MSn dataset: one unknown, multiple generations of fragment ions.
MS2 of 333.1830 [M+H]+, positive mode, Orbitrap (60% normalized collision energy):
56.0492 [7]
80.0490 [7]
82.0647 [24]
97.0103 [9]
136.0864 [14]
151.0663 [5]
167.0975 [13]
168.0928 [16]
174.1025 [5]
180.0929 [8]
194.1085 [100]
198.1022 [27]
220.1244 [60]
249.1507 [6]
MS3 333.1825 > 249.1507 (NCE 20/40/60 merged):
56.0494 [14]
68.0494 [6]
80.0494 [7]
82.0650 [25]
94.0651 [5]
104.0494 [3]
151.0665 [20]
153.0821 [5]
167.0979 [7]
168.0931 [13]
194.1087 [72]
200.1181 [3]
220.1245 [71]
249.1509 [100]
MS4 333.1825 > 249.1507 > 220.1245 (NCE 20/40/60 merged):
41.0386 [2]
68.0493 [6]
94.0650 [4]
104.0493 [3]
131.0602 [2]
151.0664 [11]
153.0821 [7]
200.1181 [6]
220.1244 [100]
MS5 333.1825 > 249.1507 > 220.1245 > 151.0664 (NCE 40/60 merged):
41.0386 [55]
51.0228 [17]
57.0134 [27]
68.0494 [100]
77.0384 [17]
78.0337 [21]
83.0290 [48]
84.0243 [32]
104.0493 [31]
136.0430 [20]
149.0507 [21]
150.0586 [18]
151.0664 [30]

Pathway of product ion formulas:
C16H22FN6O+ -(C3H4N2O)-> C13H18FN4+ -(CH3N)-> C12H15FN3+ -(C4H7N)-> C8H8FN2+
FORMULA	C16H21FN6O
SMILES	Cc1nnc(CN2CCN(c3nc(C4CC4)nc(C)c3F)CC2)o1
